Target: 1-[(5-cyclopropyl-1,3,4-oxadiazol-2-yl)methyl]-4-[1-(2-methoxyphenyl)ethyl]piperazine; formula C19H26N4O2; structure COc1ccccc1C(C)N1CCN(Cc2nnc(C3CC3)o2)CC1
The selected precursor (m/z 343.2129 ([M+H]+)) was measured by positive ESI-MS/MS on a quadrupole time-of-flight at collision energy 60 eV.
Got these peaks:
# Product m/z	Relative %	ion
70.0654	4	C4H8N+
77.0389	38	C6H5+
79.0546	45	C6H7+
91.0548	6	C7H7+
99.0920	15	C5H11N2+
103.0547	44	C8H7+
105.0703	100	C8H9+
120.0574	12	C6H6N3+
135.0810	35	C9H11O+
Ion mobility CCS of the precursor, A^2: 184.5
